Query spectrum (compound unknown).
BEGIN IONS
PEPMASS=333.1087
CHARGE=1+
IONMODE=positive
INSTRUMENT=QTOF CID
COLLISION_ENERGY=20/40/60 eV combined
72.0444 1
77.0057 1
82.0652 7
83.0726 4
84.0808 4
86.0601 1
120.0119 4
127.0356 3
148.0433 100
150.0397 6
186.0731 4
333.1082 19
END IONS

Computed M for [M+H]+: 333.1087 - 1.0073 = 332.1014
81 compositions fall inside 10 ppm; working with C14H18F2N2O3S (+2.4 ppm; RDBE 6).
Explaining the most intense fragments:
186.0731 C9H10F2NO+, loss of C5H9NO2S
148.0433 C5H10NO2S+, loss of C9H9F2NO
120.0119 C3H6NO2S+, loss of C11H13F2NO
83.0726 C5H9N+, loss of C9H10F2NO3S
82.0652 C5H8N+, loss of C9H11F2NO3S
Substructures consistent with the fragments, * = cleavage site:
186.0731 *CC(=O)NCc1cc(F)ccc1F
148.0433 *C1CS(=O)(=O)CCN1C
120.0119 *N(C)CCS(*)(=O)=O
It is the C14H18F2N2O3S compound drawn as CN1CCS(=O)(=O)CC1CC(=O)NCc1cc(F)ccc1F.
